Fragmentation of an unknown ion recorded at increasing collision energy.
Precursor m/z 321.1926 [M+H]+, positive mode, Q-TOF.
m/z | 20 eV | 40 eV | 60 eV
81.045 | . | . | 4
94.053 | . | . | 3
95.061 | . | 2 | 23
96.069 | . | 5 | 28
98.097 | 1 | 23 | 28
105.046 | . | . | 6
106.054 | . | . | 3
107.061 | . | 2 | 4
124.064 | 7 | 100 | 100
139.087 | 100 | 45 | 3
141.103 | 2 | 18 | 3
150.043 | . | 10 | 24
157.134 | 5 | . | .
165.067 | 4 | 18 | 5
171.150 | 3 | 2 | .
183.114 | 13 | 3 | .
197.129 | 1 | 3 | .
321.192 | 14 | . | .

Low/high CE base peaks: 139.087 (C7H11N2O+) / 124.064 (C6H8N2O+).
Q: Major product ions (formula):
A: 183.114 C9H15N2O2+, 165.067 C8H9N2O2+, 150.043 C7H6N2O2+, 141.103 C7H13N2O+, 139.087 C7H11N2O+, 124.064 C6H8N2O+, 98.097 C6H12N+, 96.069 C5H8N2+
Q: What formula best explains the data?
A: C16H24N4O3
Q: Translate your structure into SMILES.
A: COc1ncc(C)cc1NC(=O)NCC1CCN(C(C)=O)CC1
Q: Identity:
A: 1-[(1-acetylpiperidin-4-yl)methyl]-3-(2-methoxy-5-methylpyridin-3-yl)urea
